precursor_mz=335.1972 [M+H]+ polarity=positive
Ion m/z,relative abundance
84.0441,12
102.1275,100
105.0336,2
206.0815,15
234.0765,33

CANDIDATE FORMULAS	C18H26N2O4 (+2.0 ppm), C19H22N6 (-2.0 ppm), C16H31O5P (-3.0 ppm), C17H31ClO4 (-3.5 ppm); 12 CHNOPSFCl formulas within 5 ppm
FORMULA	C18H26N2O4
DIAGNOSTIC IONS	105.0336 = benzoyl
CLASS	Amino acids, peptides, and analogues
NAME	proglumide
SMILES	CCCN(CCC)C(=O)C(CCC(=O)O)NC(=O)c1ccccc1
INSTRUMENT	Orbitrap ID-X
COLLISION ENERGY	15% (normalized)
